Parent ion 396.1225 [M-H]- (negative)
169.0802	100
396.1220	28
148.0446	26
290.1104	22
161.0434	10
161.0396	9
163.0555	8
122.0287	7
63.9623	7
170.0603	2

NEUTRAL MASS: 397.1294
CANDIDATE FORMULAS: C18H24FN3O2S2 (+1.0 ppm), C18H19N7O2S (-5.8 ppm), C12H25Cl2N9S (-8.3 ppm); 143 CHNOPSFCl formulas within 10 ppm
FORMULA: C18H24FN3O2S2
FRAGMENTS: 169.0802 C8H13N2S-; 148.0446 C5H10NO2S-; 122.0287 C3H8NO2S-; 63.9623 O2S-
RDBE: 8
GROUPS: tertiary amine; sulfonamide; benzene ring; piperidine; thiazole; aryl fluoride
SMILES: CCCS(=O)(=O)NC1CCN(Cc2csc(-c3ccc(F)cc3)n2)CC1
INSTRUMENT: Bruker timsTOF Pro 2
COLLISION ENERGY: 40 eV
CCS: 201.2
